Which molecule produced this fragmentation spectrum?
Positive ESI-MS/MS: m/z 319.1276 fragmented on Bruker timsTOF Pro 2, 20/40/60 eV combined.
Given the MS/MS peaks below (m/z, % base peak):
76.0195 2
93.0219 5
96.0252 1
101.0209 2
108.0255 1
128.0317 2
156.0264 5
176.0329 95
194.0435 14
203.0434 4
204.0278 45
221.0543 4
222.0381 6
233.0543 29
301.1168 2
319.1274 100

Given [M+H]+, one obtains M = 319.1276 - 1.0073 = 318.1203 Da.
Of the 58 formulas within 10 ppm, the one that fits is C14H17F3N2O3 (+3.8 ppm, RDBE 6).
Formulas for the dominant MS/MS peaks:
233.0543 C9H8F3N2O2+, loss of C5H10O
221.0543 C8H8F3N2O2+, loss of C6H10O
204.0278 C8H5F3NO2+, loss of C6H13NO
203.0434 C8H6F3N2O+, loss of C6H12O2
176.0329 C7H5F3NO+, loss of C7H13NO2
Fragment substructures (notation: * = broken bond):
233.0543 *CNC(=O)c1ccc(OCC(F)(F)F)cn1
221.0543 *NC(=O)c1ccc(OCC(F)(F)F)cn1
204.0278 *C(=O)c1ccc(OCC(F)(F)F)cn1
176.0329 *c1ccc(OCC(F)(F)F)cn1
Assigned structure CCC1(CNC(=O)c2ccc(OCC(F)(F)F)cn2)COC1; molecular formula C14H17F3N2O3.
